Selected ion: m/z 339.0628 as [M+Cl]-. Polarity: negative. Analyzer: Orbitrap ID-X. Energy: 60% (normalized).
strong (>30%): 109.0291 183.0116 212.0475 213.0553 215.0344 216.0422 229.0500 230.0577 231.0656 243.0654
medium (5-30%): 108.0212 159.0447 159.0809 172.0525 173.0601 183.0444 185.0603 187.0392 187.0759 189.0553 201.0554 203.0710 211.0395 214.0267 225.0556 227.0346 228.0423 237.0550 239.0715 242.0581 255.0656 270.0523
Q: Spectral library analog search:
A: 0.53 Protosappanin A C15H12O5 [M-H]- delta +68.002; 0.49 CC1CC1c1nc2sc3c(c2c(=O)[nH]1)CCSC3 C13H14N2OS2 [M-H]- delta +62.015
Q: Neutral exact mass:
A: 304.0947
Q: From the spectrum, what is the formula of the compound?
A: C16H16O6
Q: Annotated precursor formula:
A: C16H16ClO6-
Q: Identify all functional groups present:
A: phenol, alcohol, benzene ring
Q: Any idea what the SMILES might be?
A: OCC1(O)COc2cc(O)ccc2-c2cc(O)c(O)cc2C1
Q: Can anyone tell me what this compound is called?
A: (R)-7-(Hydroxymethyl)-7,8-dihydro-6H-dibenzo[b,d]oxocine-3,7,10,11-tetraol
